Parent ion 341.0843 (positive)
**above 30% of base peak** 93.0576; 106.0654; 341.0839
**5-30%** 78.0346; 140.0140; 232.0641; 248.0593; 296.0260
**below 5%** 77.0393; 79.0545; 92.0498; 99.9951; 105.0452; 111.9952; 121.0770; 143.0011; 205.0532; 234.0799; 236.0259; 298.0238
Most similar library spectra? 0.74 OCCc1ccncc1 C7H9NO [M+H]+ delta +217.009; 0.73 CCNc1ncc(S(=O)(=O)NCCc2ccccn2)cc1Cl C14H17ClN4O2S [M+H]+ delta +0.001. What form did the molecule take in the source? [M+H]+. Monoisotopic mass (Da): 340.0761. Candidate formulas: C7H16F4N6OS2 (+2.1 ppm), C14H17ClN4O2S (+2.8 ppm), C13H6F2N10 (+7.4 ppm); 106 CHNOPSFCl formulas within 10 ppm. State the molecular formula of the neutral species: C14H17ClN4O2S. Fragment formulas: 296.0260 C12H11ClN3O2S+, 236.0259 C7H11ClN3O2S+, 106.0654 C7H8N+, 93.0576 C6H7N+, 78.0346 C5H4N+. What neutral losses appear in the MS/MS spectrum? C2H7N (dimethylamine or ethylamine) to 296.0260. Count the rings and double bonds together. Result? 8. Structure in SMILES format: CCNc1ncc(S(=O)(=O)NCCc2cccnc2)cc1Cl. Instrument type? Bruker timsTOF Pro 2. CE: 20/40/60 eV combined. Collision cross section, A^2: 169.1.
